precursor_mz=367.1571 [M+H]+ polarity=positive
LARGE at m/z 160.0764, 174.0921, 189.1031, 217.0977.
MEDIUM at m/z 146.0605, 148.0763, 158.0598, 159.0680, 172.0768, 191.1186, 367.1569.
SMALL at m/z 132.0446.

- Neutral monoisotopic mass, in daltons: 366.1492
- Possible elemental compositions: C20H19FN4O2 (+1.7 ppm), C18H24FN2O3P (-2.8 ppm), C20H22N4OS (-4.4 ppm), C23H26S2 (+6.1 ppm), C13H26ClF3N2O4 (-9.5 ppm); 88 CHNOPSFCl formulas within 10 ppm
- Elemental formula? C20H19FN4O2
- Give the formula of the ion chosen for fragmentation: C20H20FN4O2+
- Fragment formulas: 217.0977 C12H13N2O2+; 158.0598 C10H8NO+; 146.0605 C9H8NO+; 132.0446 C8H6NO+
- Deduced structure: c1cc2n(c(=O)c1)CC1CC2CN(C(=O)NCc2ccc(C#N)c(F)c2)C1
- Instrument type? Bruker timsTOF Pro 2
- CE: 40 eV
- Collision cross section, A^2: 173.5
